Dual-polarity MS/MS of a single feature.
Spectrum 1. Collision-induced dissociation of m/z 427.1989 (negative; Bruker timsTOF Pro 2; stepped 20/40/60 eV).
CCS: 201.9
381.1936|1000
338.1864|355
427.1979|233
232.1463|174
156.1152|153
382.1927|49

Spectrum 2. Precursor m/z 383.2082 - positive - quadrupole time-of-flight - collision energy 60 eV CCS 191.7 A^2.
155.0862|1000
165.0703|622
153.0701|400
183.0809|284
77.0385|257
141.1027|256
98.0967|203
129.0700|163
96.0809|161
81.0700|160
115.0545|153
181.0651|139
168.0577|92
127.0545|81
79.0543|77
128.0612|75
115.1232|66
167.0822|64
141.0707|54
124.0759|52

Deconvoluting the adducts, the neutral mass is 382.2007 from 427.1989 as [M+HCOO]-; 382.2009 from 383.2082 as [M+H]+.
Formula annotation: C21H26N4O3
Main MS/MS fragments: from the [M+HCOO]- precursor, 381.1936 C21H25N4O3-, 338.1864 C20H24N3O2-, 232.1463 C13H18N3O-, 156.1152 C7H14N3O-
Translate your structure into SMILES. NC(=O)NCC1CCCN(C(=O)NCc2ccccc2Oc2ccccc2)C1
